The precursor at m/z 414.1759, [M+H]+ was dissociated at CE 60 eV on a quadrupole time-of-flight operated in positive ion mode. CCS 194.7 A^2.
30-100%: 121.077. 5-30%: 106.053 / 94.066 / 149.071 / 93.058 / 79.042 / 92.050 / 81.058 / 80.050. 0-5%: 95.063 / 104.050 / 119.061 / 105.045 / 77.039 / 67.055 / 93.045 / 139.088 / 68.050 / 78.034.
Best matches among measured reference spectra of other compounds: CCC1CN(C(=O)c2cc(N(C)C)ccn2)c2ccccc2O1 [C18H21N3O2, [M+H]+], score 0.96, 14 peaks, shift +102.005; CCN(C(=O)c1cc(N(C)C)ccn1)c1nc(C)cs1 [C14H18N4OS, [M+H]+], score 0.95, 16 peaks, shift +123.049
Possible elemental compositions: C13H28FN7O3S2 (+1.7 ppm), C18H22F3N5O3 (+2.8 ppm), C18H30F3NO2S2 (+3.9 ppm), C18H28N3O6P (-7.1 ppm), C11H28N9O4PS (-8.8 ppm); 122 CHNOPSFCl formulas within 10 ppm
Molecular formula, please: C18H22F3N5O3
Precursor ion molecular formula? C18H23F3N5O3+
Propose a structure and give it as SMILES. c1cc(C(=O)N2CCC(OC)(c3nc(CC(F)(F)F)no3)CC2)ncc1N(C)C
